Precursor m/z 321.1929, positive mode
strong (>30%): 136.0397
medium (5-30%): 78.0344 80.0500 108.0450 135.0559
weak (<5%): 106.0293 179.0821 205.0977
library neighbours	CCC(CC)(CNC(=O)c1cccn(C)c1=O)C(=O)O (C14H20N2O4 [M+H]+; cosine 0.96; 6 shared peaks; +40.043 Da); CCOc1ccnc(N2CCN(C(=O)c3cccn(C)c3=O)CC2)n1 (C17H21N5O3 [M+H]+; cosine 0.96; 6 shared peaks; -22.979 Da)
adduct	[M+H]+
candidate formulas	C16H24N4O3 (+2.4 ppm), C11H24F4N4O2 (+6.5 ppm), C9H21FN10O2 (+7.3 ppm); 18 CHNOPSFCl formulas within 10 ppm
formula	C16H24N4O3
smiles	C(C)NC(=O)CN1CCCN(C(=O)c2cccn(C)c2=O)CC1
instrument	Bruker timsTOF Pro 2
collision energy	60 eV
ccs	173.1
